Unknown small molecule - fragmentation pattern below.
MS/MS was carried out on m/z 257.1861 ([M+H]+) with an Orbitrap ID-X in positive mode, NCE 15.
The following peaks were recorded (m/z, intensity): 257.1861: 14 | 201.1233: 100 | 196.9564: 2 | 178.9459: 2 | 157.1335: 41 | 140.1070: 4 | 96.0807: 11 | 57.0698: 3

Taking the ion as [M+H]+, the neutral mass is 257.1861 - 1.0073 = 256.1788 Da.
Restricting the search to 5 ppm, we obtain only C13H24N2O3 (deviation +0.5 ppm, RDBE 3).
Which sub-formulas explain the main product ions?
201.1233 C9H17N2O3+, loss of butene (C4H8)
157.1335 C8H17N2O+, loss of a Boc group, as isobutene + CO2 (C5H8O2)
140.1070 C8H14NO+, loss of C5H11NO2
96.0807 C6H10N+, loss of C7H15NO3
57.0698 C4H9+, loss of C9H16N2O3; butyl cation
Proposed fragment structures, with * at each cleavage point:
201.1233 *OC(=O)N1CCC2(CC1)CNCCO2
157.1335 *N1CCC2(CC1)CNCCO2
140.1070 *CCC1(CC*)CNCCO1
57.0698 *C(C)(C)C
Taken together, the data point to CC(C)(C)OC(=O)N1CCC2(CC1)CNCCO2 (C13H24N2O3).
